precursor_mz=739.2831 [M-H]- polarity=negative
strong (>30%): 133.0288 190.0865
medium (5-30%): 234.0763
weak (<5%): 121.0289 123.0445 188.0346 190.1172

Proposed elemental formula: C37H48N4O8S2
Formula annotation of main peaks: 190.0865 C11H12NO2-; 133.0288 C8H5O2-
Compound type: Carboxylic acids and derivatives / Amino acids, peptides, and analogues
Structure, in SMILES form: CCCCC1(CCCC)CN(c2ccccc2)c2cc(SC)c(OCC(=O)NC(C(=O)NC(CC)C(=O)O)c3ccc(O)cc3)cc2S(=O)(=O)N1
Which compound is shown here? Odevixibat
MS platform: Orbitrap ID-X
Which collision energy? NCE 30%
